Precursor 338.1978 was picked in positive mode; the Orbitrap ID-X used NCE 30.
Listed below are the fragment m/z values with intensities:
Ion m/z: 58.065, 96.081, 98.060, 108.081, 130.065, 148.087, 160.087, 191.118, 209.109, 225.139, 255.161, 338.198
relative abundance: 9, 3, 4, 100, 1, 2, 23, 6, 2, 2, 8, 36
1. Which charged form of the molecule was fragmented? [M+H]+
2. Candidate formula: C19H23N5O
3. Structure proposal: Cc1cc(CN2CC3CN(c4nc5ccccc5n4C)CC3C2)no1
